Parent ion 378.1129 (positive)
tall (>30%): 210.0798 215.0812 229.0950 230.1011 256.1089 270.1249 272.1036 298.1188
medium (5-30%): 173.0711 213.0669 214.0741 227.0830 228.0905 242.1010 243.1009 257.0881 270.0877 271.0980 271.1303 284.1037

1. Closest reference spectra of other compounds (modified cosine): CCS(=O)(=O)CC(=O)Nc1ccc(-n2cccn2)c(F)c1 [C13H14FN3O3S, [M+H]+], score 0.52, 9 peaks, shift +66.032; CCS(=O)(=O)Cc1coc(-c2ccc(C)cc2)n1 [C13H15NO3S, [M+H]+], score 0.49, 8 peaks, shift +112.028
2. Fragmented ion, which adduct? [M+H]+
3. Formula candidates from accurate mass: C10H16F5N7OS (-0.3 ppm), C17H19N3O5S (+2.9 ppm), C23H14F3NO (+7.6 ppm), C20H13F2N5O (-8.5 ppm); 122 CHNOPSFCl formulas within 10 ppm
4. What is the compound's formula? C17H19N3O5S
5. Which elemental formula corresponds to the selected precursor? C17H20N3O5S+
6. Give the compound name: 6-(2,5-dimethylfuran-3-yl)-N-(2-methanesulfonylethyl)-3-methyl-[1,2]oxazolo[5,4-b]pyridine-4-carboxamide
7. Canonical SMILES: Cc1cc(-c2cc(C(=O)NCCS(C)(=O)=O)c3c(C)noc3n2)c(C)o1
8. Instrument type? Bruker timsTOF Pro 2
9. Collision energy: 40 eV
10. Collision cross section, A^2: 185.4
